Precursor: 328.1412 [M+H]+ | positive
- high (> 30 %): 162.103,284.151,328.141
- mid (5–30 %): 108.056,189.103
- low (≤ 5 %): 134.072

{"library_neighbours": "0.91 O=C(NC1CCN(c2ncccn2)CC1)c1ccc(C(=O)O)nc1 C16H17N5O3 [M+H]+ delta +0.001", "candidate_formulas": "C10H23Cl2N7O (-0.6 ppm), C16H17N5O3 (+2.4 ppm), C15H22ClN3O3 (-3.2 ppm), C9H22FN7OS2 (+8.5 ppm); 42 CHNOPSFCl formulas within 10 ppm", "formula": "C16H17N5O3", "fragments": "284.151 C15H18N5O+; 189.103 C11H13N2O+; 162.103 C9H12N3+", "smiles": "O=C(NC1CCCN(c2ncccn2)C1)c1ccc(C(=O)O)nc1", "instrument": "Bruker timsTOF Pro 2", "collision_energy": "20 eV", "ccs": "180.1"}
